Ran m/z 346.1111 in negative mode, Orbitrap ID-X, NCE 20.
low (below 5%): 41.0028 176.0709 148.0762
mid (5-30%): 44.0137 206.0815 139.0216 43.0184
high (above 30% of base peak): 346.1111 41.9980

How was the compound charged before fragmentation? [M-H]-
Predicted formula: C18H21NO4S
What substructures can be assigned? amide, alcohol, methoxy, benzene ring, thiophene
Inferred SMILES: COc1ccc(C(CCO)NC(=O)c2cc3c(s2)CCOC3)cc1
